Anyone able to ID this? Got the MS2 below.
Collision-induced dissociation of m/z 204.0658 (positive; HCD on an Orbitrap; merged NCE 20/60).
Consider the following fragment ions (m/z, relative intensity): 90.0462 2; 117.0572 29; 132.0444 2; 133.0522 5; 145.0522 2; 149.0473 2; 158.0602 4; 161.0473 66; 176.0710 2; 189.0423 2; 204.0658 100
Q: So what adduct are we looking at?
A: [M+H]+
Q: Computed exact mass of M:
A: 203.0582
Q: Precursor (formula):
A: C11H10NO3+
Q: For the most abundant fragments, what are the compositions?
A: 161.0473 C9H7NO2+, 158.0602 C10H8NO+, 117.0572 C8H7N+
Q: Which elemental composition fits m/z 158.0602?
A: C10H8NO+
Q: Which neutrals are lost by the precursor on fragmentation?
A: CH2O2 (formic acid (or H2O + CO)) to 158.0602
Q: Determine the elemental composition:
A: C11H9NO3
Q: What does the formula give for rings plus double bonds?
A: 8
Q: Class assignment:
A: Organoheterocyclic compounds > Quinolines and derivatives > Quinoline carboxylic acids
Q: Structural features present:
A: carboxylic acid; methoxy; benzene ring; pyridine
Q: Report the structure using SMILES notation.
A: COc1ccc2nccc(C(=O)O)c2c1
Q: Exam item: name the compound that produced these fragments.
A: Quininic acid
Q: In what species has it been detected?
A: Abutilon theophrasti
